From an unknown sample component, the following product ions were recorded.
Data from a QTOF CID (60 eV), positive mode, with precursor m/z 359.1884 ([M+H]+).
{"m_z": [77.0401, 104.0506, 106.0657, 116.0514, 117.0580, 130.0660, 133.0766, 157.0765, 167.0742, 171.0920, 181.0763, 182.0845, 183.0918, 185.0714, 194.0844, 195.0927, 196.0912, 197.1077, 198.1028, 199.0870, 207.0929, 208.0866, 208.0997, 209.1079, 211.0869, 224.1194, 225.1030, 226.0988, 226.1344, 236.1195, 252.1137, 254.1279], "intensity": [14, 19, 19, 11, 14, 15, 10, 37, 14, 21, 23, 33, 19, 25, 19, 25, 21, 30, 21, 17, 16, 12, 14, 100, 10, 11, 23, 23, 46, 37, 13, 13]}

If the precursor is [M+H]+, then M = 359.1884 - 1.0073 = 358.1811 Da.
Of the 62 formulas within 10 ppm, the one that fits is C19H23FN4O2 (+1.7 ppm, RDBE 10).
Major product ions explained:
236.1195 C12H15FN3O+, loss of C7H9NO
226.1344 C14H16N3+, loss of C5H8FNO2
197.1077 C13H13N2+, loss of C6H11FN2O2
185.0714 C11H9N2O+, loss of C8H15FN2O
157.0765 C10H9N2+, loss of C9H15FN2O2
The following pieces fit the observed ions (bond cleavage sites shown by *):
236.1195 *c1cn(*)nc1C1CCCN(C(=O)C(C)(C)F)C1
226.1344 *c1cn(-c2ccccc2)nc1C1CCCN(*)C1
The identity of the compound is C1CC(c2nn(-c3ccccc3)cc2C(N)=O)CN(C(=O)C(C)(C)F)C1, formula C19H23FN4O2.
Alternative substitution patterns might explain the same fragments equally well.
